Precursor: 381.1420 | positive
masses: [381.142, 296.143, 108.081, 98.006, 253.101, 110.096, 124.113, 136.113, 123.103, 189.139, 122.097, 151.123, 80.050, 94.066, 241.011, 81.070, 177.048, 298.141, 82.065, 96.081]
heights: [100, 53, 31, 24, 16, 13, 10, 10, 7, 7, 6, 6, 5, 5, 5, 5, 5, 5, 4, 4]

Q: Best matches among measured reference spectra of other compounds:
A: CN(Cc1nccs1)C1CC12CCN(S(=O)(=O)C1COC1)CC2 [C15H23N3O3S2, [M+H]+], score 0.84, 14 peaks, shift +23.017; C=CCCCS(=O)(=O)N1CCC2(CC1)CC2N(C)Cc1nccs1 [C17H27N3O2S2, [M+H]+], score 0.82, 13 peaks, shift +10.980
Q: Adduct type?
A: [M+H]+
Q: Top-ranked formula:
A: C17H24N4O2S2
Q: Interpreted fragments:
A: 296.143 C14H22N3O2S+, 253.101 C12H17N2O2S+, 136.113 C9H14N+, 124.113 C8H14N+, 123.103 C8H13N+, 110.096 C7H12N+, 108.081 C7H10N+, 98.006 C4H4NS+
Q: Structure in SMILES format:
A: CN(Cc1nccs1)C1CC12CCN(S(=O)(=O)CC1(C#N)CC1)CC2
Q: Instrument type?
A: Bruker timsTOF Pro 2
Q: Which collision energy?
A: 20/40/60 eV combined
Q: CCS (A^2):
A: 184.9
